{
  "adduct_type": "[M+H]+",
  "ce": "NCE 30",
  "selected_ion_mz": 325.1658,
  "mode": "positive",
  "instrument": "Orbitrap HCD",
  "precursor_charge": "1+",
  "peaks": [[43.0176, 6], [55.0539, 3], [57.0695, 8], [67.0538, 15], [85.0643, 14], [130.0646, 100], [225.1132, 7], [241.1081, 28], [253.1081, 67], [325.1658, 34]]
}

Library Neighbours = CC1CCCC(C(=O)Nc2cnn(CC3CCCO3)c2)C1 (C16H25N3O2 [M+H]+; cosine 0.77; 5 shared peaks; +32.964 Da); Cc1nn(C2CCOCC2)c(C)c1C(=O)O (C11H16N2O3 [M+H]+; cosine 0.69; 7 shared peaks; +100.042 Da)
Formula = C18H20N4O2
Fragments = 253.1081 C14H13N4O+; 241.1081 C13H13N4O+; 225.1132 C13H13N4+; 130.0646 C9H8N+; 85.0643 C5H9O+; 67.0538 C5H7+; 57.0695 C4H9+; 43.0176 C2H3O+
Diagnostic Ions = 57.0695 = butyl cation
Smiles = O=C(Cn1ccc2ccccc21)Nc1cnn(C2CCOCC2)c1
